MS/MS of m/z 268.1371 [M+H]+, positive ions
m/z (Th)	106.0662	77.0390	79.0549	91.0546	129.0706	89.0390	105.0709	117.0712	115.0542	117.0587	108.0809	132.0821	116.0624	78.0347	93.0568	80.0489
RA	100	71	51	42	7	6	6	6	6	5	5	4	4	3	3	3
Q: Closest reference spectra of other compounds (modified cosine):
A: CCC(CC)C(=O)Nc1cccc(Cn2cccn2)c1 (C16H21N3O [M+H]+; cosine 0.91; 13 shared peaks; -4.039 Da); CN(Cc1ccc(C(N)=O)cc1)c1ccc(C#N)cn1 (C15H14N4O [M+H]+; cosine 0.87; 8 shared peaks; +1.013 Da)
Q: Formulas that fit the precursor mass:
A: C12H15F2N5 (+1.0 ppm), C14H21NO2S (+2.0 ppm), C11H20ClF2N3 (-5.8 ppm); 10 CHNOPSFCl formulas within 10 ppm
Q: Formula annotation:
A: C14H21NO2S
Q: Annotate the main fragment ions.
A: 106.0662 C7H8N+, 79.0549 C6H7+, 77.0390 C6H5+
Q: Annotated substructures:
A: amide, benzene ring
Q: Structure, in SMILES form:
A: CCC(CC)C(=O)Nc1cccc(CS(C)=O)c1
Q: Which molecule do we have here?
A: 2-ethyl-N-[3-(methanesulfinylmethyl)phenyl]butanamide
Q: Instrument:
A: Bruker timsTOF Pro 2
Q: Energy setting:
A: 60 eV
Q: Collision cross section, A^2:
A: 159.8
